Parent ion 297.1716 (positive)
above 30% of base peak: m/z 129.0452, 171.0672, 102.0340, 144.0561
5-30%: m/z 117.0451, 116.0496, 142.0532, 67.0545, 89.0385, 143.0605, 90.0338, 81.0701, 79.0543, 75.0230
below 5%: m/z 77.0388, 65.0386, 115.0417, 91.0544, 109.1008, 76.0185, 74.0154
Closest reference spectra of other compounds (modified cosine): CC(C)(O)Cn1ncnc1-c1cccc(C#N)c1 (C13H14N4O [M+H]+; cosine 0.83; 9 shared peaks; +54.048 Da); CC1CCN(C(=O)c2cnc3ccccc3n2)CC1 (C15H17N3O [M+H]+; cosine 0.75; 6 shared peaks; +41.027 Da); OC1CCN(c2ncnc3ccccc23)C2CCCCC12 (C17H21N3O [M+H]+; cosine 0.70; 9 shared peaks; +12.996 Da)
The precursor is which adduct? [M+H]+
Candidate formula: C17H20N4O
What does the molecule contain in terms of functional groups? alcohol; nitrile; benzene ring
What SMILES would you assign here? CC1CCC(O)(Cn2ncnc2-c2cccc(C#N)c2)CC1
Which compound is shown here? 3-{1-[(1-hydroxy-4-methylcyclohexyl)methyl]-1H-1,2,4-triazol-5-yl}benzonitrile
Instrument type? Bruker timsTOF Pro 2
Collision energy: 60 eV
Collision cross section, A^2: 179.9
